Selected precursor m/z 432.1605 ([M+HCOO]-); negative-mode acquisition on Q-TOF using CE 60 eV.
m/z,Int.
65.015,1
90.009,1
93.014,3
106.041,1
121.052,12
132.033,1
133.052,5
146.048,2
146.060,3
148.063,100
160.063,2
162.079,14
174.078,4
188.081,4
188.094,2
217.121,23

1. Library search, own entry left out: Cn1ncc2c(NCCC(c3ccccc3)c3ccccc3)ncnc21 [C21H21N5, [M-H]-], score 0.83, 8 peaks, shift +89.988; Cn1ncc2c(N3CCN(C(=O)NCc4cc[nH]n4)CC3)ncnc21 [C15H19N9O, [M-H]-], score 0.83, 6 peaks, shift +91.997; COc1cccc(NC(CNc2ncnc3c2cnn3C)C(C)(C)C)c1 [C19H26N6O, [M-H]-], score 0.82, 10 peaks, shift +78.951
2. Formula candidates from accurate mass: C18H19F2N7O (+1.0 ppm), C17H24ClF2N5O (-3.7 ppm), C11H25N5O10 (+5.6 ppm), C13H26FN3O9 (-7.8 ppm); 93 CHNOPSFCl formulas within 10 ppm
3. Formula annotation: C18H19F2N7O
4. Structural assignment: Cn1ncc2c(N3CCN(C(=O)NCc4ccc(F)cc4F)CC3)ncnc21
